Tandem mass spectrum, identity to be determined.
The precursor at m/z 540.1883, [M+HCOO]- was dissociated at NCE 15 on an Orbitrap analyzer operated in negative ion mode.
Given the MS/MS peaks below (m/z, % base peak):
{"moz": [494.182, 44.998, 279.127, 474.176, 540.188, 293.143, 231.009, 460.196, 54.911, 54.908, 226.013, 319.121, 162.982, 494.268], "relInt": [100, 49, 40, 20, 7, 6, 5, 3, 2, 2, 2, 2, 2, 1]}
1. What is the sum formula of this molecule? C23H28F3N5O2S
2. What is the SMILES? CCCNC(=O)C1CCCN(c2ccc(SCC(=O)NCc3ccc(C(F)(F)F)cc3)nn2)C1
